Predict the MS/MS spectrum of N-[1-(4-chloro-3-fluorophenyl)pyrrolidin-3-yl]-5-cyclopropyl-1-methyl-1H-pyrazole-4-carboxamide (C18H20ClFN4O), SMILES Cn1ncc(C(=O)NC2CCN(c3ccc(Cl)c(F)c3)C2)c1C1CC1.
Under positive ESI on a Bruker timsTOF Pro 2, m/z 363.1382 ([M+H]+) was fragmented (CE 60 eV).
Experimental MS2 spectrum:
77.0390 4 C6H5+
80.0499 18 C5H6N+
92.0498 3 C6H6N+
93.0452 6 C5H5N2+
93.0577 8
94.0655 28
104.0501 2
105.0454 24
106.0530 13 C6H6N2+
121.0768 100
149.0721 13
